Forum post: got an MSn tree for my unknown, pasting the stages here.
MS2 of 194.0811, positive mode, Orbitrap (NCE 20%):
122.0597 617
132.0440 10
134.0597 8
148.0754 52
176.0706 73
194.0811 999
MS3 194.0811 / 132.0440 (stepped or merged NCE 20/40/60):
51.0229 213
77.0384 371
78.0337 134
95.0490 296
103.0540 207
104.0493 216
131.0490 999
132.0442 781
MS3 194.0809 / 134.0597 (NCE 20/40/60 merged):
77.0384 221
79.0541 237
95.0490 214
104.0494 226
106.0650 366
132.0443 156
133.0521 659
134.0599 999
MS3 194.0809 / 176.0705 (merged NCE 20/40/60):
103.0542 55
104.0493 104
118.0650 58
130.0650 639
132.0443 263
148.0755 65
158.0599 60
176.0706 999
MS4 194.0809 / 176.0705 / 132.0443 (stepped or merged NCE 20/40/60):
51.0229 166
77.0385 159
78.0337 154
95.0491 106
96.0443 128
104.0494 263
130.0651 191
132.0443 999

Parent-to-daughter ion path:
C10H12NO3+, minus C2H6O2 gives C8H6NO+
C10H12NO3+, minus C2H4O2 gives C8H8NO+
C10H12NO3+, minus H2O gives C10H10NO2+, minus C2H4O gives C8H6NO+
Name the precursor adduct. [M+H]+
Molecular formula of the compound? C10H11NO3
Propose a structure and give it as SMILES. O=C(O)C1CC(O)(c2cccnc2)C1
